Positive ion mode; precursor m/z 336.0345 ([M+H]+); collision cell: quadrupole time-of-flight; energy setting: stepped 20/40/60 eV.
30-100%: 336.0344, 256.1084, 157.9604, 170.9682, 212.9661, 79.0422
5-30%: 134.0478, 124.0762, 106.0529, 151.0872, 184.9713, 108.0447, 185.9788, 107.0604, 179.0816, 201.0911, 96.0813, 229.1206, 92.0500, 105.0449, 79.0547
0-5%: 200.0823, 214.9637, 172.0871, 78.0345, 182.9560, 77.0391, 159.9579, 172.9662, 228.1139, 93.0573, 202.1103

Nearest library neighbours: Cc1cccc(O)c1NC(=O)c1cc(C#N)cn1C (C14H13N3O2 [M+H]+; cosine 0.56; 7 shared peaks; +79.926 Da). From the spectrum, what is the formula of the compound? C14H14BrN3O2. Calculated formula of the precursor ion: C14H15BrN3O2+. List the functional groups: amide, pyridine, aryl bromide. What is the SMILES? c1(C(=O)NCc2ccncc2Br)noc2c1CCCC2.
